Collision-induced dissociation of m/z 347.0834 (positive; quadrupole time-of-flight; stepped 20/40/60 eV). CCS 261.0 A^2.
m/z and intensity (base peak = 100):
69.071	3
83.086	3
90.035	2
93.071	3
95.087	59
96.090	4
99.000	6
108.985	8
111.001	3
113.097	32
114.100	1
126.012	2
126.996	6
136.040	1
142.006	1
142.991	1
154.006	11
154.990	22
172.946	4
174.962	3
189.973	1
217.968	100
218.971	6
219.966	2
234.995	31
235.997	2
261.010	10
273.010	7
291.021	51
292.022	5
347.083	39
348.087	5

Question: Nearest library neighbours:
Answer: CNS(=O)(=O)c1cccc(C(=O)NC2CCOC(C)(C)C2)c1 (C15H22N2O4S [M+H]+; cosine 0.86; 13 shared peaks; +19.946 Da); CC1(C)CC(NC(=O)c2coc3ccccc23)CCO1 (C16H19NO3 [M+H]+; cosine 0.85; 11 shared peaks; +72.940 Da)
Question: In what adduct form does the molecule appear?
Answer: [M+H]+
Question: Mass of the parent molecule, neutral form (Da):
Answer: 346.0754
Question: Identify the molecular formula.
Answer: C14H19ClN2O4S
Question: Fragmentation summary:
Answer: 291.021 C10H12ClN2O4S+, 234.995 C7H8ClN2O3S+, 217.968 C7H5ClNO3S+, 113.097 C7H13O+, 95.087 C7H11+
Question: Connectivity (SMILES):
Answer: CC1(C)CC(NC(=O)c2ccc(S(N)(=O)=O)c(Cl)c2)CCO1
